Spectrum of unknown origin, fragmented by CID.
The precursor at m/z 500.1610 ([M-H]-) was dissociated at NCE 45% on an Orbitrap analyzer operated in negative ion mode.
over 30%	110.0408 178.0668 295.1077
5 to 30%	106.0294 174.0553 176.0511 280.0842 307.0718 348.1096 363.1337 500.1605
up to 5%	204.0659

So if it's [M-H]-, the molecule itself is 500.1610 + 1.0073 = 501.1683 Da.
Formula: C28H24FN3O5, -3.4 ppm, RDBE 18 (one of 187 candidates at 5 ppm).
Given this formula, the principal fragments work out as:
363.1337 C21H19N2O4-, loss of C7H4FNO
295.1077 C17H15N2O3-, loss of C11H8FNO2
280.0842 C16H12N2O3-, loss of C12H11FNO2
178.0668 C10H9FNO-, loss of C18H14N2O4
110.0408 C6H5FN-, loss of C22H18N2O5
Product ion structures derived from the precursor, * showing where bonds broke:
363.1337 *C1(C(=O)Nc2ccc(Oc3ccnc4cc(OC)c(OC)cc34)cc2)CC1
295.1077 *Nc1ccc(Oc2ccnc3cc(OC)c(OC)cc23)cc1
178.0668 *C1(C(=O)Nc2ccc(F)cc2)CC1
110.0408 *Nc1ccc(F)cc1
The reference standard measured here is Cabozantinib, C28H24FN3O5, COc1cc2nccc(Oc3ccc(NC(=O)C4(C(=O)Nc5ccc(F)cc5)CC4)cc3)c2cc1OC.
What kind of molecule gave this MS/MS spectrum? Ethers
